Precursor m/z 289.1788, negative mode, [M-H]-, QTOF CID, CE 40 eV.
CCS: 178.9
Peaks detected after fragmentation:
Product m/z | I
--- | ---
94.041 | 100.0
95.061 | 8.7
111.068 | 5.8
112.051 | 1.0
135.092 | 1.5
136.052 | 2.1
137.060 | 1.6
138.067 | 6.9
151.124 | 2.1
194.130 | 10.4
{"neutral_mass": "290.1855", "formula": "C14H22N6O", "rdbe": "7", "groups": "amide; pyrazole", "smiles": "CCc1c(C(=O)NC(C)c2nc[nH]n2)cnn1C(C)(C)C", "name": "1-tert-butyl-5-ethyl-N-[1-(1H-1,2,4-triazol-3-yl)ethyl]-1H-pyrazole-4-carboxamide"}
